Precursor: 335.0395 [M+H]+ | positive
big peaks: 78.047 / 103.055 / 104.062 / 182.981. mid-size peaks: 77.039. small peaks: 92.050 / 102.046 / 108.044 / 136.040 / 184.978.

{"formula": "C15H15BrN2O2", "precursor_ion": "C15H16BrN2O2+", "fragments": "182.981 C8H8Br+, 136.040 C7H6NO2+, 104.062 C8H8+, 103.055 C8H7+, 77.039 C6H5+", "diagnostic_ions": "77.039 = phenyl", "smiles": "Cc1cc(=O)c(C(=O)NCc2ccc(Br)cc2C)c[nH]1", "instrument": "Bruker timsTOF Pro 2", "collision_energy": "60 eV", "ccs": "177.3"}
